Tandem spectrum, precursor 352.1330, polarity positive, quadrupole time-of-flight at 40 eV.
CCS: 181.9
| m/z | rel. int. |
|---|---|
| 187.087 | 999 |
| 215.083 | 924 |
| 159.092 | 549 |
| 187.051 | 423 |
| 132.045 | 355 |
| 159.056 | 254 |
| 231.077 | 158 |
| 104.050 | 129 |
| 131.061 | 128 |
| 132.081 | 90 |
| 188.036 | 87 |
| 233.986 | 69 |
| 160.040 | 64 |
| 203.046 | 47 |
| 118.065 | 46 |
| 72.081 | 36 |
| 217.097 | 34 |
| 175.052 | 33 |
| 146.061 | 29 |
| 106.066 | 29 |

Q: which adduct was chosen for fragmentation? [M+H]+
Proposed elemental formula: C16H21N3O4S
In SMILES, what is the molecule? CCN(CC)S(=O)(=O)c1ccc2nc(O)cc(C(=O)NCC)c2c1
